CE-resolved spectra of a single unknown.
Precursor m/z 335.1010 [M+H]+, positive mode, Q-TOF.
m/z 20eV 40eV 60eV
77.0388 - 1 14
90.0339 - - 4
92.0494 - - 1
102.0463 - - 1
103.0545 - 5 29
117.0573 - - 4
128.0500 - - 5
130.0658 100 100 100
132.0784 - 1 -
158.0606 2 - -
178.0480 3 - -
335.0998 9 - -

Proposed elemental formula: C17H13F3N2O2
SMILES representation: O=C(Cc1c[nH]c2ccccc12)Nc1ccccc1OC(F)(F)F
